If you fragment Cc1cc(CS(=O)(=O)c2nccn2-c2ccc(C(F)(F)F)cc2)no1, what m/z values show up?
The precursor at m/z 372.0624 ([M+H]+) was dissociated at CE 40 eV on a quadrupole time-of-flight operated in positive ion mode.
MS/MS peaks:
mass/charge:
96.045, 156.069, 162.026, 185.045, 198.053, 200.033, 212.057, 213.064, 225.064, 231.020, 238.060, 243.020, 259.015, 264.075, 266.090, 308.101
Int.:
41, 17, 18, 18, 14, 66, 32, 100, 66, 23, 17, 21, 37, 21, 13, 15
ion:
-, -, -, -, -, -, -, C10H8F3N2+, -, -, -, -, C10H6F3N2OS+, -, -, -
CCS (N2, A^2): 177.0
